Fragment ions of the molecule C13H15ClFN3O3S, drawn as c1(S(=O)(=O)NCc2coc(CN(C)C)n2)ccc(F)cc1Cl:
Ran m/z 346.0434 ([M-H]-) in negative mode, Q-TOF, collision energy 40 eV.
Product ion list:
64.970/3%
109.010/4%
109.040/5%
110.050/6%
125.071/5%
128.991/100%
141.019/6%
144.985/3%
162.037/4%
171.987/7%
192.953/98%
196.043/3%
201.047/3%
207.966/64%
208.976/5%
286.972/4%
CCS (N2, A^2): 178.4
